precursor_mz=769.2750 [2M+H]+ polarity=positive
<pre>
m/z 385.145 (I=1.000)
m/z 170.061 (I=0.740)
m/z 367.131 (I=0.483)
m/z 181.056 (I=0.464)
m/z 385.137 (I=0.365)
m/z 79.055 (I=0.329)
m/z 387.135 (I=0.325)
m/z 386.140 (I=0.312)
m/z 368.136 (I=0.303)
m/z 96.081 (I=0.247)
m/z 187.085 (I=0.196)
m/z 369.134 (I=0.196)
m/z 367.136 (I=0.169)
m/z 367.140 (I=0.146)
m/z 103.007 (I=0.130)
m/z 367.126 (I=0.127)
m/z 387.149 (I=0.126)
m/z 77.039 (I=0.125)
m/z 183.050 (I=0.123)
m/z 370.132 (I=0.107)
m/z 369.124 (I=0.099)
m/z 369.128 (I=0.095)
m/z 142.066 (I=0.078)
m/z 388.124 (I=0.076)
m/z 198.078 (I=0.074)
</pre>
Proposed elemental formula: C20H21ClN4O2. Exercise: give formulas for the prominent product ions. 187.085 C11H11N2O+, 170.061 C11H8NO+, 103.007 C3H4ClN2+, 96.081 C6H10N+, 79.055 C6H7+. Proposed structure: c1nn(CC2CC(O)C(NC(=O)Cc3ccc4cccnc4c3)C2)cc1Cl. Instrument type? Bruker timsTOF Pro 2. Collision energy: 60 eV.
